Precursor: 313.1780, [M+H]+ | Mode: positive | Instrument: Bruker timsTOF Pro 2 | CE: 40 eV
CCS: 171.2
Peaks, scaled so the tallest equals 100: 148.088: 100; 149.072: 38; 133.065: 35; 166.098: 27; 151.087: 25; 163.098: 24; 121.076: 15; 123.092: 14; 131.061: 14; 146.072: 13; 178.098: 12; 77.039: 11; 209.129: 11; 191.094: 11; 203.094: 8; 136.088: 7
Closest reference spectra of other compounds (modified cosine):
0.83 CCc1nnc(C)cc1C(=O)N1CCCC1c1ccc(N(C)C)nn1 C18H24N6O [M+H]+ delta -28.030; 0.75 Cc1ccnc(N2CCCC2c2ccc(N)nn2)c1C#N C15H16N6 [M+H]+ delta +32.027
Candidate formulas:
C16H20N6O (+2.8 ppm), C15H25ClN4O (-3.1 ppm), C14H30FO2PS (+6.1 ppm), C14H30Cl2N2O (-9.0 ppm), C17H25FO4 (-9.5 ppm); 31 CHNOPSFCl formulas within 10 ppm
What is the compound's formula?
C16H20N6O
What's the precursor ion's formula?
C16H21N6O+
Main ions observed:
166.098 C8H12N3O+; 163.098 C8H11N4+; 151.087 C8H11N2O+; 149.072 C8H9N2O+; 148.088 C8H10N3+; 131.061 C8H7N2+; 123.092 C7H11N2+; 121.076 C7H9N2+
Elucidated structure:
CCc1nnc(C)cc1C(=O)N1CCCC1c1ccc(N)nn1
